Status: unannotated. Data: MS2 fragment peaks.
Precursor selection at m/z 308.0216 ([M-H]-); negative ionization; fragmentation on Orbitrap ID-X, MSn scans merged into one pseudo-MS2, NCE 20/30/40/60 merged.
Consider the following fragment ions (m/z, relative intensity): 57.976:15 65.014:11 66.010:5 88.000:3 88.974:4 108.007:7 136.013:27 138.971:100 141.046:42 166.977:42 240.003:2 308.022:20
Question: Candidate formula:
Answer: C12H6F3N5S
Question: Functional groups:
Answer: benzene ring, indole, trifluoromethyl
Question: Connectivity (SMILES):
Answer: FC(F)(F)c1nnc2sc(-c3c[nH]c4ccccc34)nn12
